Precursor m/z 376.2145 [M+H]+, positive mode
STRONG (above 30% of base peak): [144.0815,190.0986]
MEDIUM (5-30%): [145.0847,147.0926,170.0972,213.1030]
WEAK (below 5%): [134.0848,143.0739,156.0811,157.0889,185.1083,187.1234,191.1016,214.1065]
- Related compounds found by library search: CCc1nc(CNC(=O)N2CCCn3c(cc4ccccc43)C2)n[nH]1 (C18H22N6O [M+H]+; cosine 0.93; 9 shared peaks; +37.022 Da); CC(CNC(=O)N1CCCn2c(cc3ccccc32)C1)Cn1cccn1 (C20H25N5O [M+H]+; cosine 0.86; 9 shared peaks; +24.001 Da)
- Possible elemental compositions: C11H30FN7O4S (+2.2 ppm), C22H25N5O (+3.5 ppm), C22H33NS2 (+4.7 ppm), C10H30ClN9O4 (-9.9 ppm); 44 CHNOPSFCl formulas within 10 ppm
- Neutral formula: C22H25N5O
- Library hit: N-[2-(2-cyclopropylpyrimidin-5-yl)ethyl]-1H,2H,3H,4H,5H-[1,4]diazepino[1,2-a]indole-2-carboxamide
- SMILES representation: O=C(NCCc1cnc(C2CC2)nc1)N1CCCn2c(cc3ccccc32)C1
- Which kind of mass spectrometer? Bruker timsTOF Pro 2
- Energy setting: 40 eV
